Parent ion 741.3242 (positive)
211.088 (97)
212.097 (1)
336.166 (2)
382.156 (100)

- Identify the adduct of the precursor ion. [2M+Na]+
- Empirical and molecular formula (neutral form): C19H25N3O2S
- What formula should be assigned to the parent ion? C38H50N6NaO4S2+
- Identify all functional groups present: amide, thioether, benzene ring, indole
- What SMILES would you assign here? CC(C)N(C)C(=O)C1CSCN1C(=O)c1cc2c(C)cc(C)cc2[nH]1
- Which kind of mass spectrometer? Bruker timsTOF Pro 2
- CE: 60 eV
- CCS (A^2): 265.9
